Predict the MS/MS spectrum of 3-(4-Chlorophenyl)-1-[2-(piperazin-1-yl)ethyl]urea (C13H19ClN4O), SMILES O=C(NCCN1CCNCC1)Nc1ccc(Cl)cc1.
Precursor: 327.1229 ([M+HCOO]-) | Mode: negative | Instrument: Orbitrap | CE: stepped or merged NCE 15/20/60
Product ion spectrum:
**s (>30%)** 44.9977 126.0111 281.1174
**w (<5%)** 327.1232
